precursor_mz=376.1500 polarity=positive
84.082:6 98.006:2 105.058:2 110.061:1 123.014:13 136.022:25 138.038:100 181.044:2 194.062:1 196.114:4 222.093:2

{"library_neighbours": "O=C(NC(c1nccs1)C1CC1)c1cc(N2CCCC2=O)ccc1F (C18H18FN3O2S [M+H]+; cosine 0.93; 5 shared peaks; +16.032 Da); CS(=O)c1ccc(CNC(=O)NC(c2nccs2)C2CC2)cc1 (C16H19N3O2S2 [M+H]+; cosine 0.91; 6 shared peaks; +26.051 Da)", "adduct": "[M+H]+", "candidate_formulas": "C17H16F3N7 (+2.1 ppm), C13H21F4N3O5 (+2.6 ppm), C19H22FN3O2S (+2.8 ppm); 98 CHNOPSFCl formulas within 10 ppm", "formula": "C19H22FN3O2S", "precursor_ion": "C19H23FN3O2S+", "groups": "urea, benzene ring, piperidine, thiazole, aryl fluoride", "smiles": "C1CC(Oc2ccc(F)cc2)CCN1C(=O)NC(c1nccs1)C1CC1", "instrument": "Bruker timsTOF Pro 2", "collision_energy": "40 eV", "ccs": "192.7"}
